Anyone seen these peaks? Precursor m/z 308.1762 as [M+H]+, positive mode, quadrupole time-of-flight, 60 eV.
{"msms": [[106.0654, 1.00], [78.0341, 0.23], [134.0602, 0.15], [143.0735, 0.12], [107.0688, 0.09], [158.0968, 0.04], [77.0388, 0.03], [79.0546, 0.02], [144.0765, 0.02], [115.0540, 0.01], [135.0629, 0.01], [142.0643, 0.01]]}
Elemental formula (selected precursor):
C19H22N3O+
Assigned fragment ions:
158.0968 C11H12N+, 143.0735 C10H9N+, 134.0602 C8H8NO+, 106.0654 C7H8N+, 78.0341 C5H4N+, 77.0388 C6H5+
Calculated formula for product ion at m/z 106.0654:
C7H8N+
Key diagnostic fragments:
77.0388 = phenyl
Empirical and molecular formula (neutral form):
C19H21N3O
Hydrogen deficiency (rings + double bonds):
11
What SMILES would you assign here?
c1(C)cccc2c(CCNC(=O)CCc3ccccn3)c[nH]c12
What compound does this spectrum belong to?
N-[2-(7-methyl-1H-indol-3-yl)ethyl]-3-(pyridin-2-yl)propanamide
